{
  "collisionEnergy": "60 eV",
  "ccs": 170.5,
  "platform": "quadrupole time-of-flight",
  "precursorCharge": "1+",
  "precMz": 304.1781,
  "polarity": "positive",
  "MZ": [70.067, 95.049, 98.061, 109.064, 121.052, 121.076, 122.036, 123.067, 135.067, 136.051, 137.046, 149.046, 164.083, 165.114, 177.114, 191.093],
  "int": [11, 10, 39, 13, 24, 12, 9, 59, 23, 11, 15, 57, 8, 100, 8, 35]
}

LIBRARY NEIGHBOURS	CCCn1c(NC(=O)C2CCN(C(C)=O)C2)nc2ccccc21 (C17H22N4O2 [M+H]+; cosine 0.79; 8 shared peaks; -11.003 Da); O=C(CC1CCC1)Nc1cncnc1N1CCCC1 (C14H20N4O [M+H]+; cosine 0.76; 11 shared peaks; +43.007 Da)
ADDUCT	[M+H]+
FORMULA	C15H21N5O2
RDBE	8
SMILES	CC(=O)N1CCC(C(=O)Nc2cncnc2N2CCCC2)C1
